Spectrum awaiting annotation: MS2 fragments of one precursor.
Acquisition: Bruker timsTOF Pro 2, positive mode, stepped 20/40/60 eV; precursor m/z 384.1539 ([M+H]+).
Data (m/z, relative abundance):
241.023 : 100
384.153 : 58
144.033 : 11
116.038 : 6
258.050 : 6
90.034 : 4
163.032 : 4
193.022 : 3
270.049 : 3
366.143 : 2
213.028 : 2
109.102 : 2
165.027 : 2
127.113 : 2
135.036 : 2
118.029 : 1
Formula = C18H20F3N3O3
Smiles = CCC1(CNC(=O)c2cccc(-c3noc(C(F)(F)F)n3)c2)CCOCC1
